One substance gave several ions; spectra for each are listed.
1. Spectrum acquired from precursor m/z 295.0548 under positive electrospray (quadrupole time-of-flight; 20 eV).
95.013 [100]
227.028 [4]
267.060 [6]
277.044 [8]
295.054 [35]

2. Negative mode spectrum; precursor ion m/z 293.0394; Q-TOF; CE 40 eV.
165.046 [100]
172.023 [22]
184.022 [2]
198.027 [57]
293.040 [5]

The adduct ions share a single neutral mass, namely 294.0475 from 295.0548 as [M+H]+; 294.0467 from 293.0394 as [M-H]-.
Anyone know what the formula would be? C16H10N2O2S. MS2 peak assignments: from the [M-H]- precursor, 198.027 C11H6N2S-, 172.023 C10H6NS-. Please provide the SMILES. N#Cc1cc(-c2ccccc2)sc1NC(=O)c1ccoc1.
